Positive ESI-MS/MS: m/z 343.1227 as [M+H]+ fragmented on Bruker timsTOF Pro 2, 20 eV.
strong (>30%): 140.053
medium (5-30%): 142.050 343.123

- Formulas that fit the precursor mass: C18H24Cl2O2 (+0.3 ppm), C13H21ClF2N2O4 (-1.1 ppm), C17H18N4O2S (+1.1 ppm), C12H13F3N8O (-3.0 ppm); 77 CHNOPSFCl formulas within 10 ppm
- Give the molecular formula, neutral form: C17H18N4O2S
- What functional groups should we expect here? amide, nitrile, benzene ring, thiazole
- Identity: 2-[(4-cyanophenyl)formamido]-N-[2-(5-methyl-1,3-thiazol-2-yl)propan-2-yl]acetamide
- Translate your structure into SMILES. Cc1cnc(C(C)(C)NC(=O)CNC(=O)c2ccc(C#N)cc2)s1
